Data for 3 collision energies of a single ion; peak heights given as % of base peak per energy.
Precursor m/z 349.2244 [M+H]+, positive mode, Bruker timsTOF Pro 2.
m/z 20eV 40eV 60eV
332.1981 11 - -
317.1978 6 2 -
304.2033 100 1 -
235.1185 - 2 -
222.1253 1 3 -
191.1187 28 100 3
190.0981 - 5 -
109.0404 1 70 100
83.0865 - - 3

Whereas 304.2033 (C17H26N3O2+) is the most intense fragment under gentle conditions, 109.0404 (C5H5N2O+) prevails under harsh ones.
1. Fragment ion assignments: 332.1981 C18H26N3O3+; 304.2033 C17H26N3O2+; 191.1187 C11H15N2O+; 109.0404 C5H5N2O+
2. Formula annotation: C18H28N4O3
3. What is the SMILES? COCC1(C(N)=O)CCCN1C(=O)c1cc(C)n(C2CCCCC2)n1
